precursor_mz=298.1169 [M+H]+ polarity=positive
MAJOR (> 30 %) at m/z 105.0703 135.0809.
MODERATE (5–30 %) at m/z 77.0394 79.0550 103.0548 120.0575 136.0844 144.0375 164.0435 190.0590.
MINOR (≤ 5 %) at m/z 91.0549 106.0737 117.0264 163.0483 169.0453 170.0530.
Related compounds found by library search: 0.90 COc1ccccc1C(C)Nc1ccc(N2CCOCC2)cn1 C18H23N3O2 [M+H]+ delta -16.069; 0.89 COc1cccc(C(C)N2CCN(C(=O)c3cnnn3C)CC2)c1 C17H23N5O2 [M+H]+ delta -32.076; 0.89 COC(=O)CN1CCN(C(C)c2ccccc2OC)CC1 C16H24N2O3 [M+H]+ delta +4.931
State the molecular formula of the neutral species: C14H14F3N3O
Major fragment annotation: 190.0590 C7H7F3N3+; 135.0809 C9H11O+; 105.0703 C8H9+
RDB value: 8
Identify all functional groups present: methoxy, benzene ring, pyrimidine, trifluoromethyl
Proposed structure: COc1ccccc1C(C)Nc1nccc(C(F)(F)F)n1
Instrument: Bruker timsTOF Pro 2
CE: 40 eV
CCS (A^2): 162.7
